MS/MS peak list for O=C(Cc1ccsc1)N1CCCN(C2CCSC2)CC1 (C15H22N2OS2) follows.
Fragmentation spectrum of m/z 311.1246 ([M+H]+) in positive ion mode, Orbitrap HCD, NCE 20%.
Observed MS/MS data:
87.0261 19 C4H7S+
101.1071 3 C5H13N2+
182.0634 14 C9H12NOS+
187.1262 10 C9H19N2S+
225.1056 12 C11H17N2OS+
268.0825 3 C13H18NOS2+
311.1246 100 C15H23N2OS2+
